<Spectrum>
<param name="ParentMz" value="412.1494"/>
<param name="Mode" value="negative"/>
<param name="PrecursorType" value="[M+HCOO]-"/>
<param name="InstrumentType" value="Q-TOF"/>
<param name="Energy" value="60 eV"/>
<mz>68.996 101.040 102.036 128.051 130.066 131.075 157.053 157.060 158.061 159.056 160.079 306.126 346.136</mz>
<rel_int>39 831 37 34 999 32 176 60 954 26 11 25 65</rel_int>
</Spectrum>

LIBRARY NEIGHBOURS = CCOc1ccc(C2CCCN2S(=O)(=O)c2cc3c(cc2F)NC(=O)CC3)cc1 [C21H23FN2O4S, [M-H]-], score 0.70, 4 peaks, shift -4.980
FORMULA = C18H20F3N3O2
GROUPS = amide; tertiary amine; benzene ring; pyridine; piperidine; trifluoromethyl
SMILES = Cn1cc(C(=O)NC2CCCN(CC(F)(F)F)C2)c2ccccc2c1=O
